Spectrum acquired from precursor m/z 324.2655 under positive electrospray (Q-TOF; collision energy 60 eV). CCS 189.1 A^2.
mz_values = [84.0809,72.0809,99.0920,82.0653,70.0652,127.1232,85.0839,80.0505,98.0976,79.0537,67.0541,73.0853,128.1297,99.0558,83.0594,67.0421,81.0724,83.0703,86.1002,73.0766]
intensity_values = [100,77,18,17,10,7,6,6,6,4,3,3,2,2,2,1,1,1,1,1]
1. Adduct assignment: [M+H]+
2. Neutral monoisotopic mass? 323.2573
3. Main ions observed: 99.0920 C5H11N2+; 84.0809 C5H10N+; 82.0653 C5H8N+; 72.0809 C4H10N+; 70.0652 C4H8N+
4. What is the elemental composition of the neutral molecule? C18H33N3O2
5. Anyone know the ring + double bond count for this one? 4
6. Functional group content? tertiary amine, urea, piperidine
7. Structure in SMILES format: CC(C)(C)OC1CC(CCNC(=O)N2CCN3CCC2CC3)C1
8. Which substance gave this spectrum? N-{2-[3-(tert-butoxy)cyclobutyl]ethyl}-1,4-diazabicyclo[3.2.2]nonane-4-carboxamide
